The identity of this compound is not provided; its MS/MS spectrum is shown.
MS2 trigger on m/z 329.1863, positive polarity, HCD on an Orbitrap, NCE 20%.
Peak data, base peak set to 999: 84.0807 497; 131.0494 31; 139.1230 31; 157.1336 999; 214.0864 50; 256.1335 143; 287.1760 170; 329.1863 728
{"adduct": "[M+H]+", "neutral_losses": "C2H2O (ketene) to 287.1760", "formula": "C19H24N2O3", "smiles": "CC(=O)N(C)C1CCN(C(=O)CCc2cc3ccccc3o2)CC1", "name": "N-{1-[3-(1-benzofuran-2-yl)propanoyl]piperidin-4-yl}-N-methylacetamide"}
